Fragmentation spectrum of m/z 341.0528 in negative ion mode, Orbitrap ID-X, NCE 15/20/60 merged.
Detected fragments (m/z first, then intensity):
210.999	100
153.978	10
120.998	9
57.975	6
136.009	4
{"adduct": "[M-H]-", "formula": "C16H14N4OS2", "smiles": "c1cccc2nc(CSc3nc4sc(C)cc4c(=O)n3C)[nH]c12"}
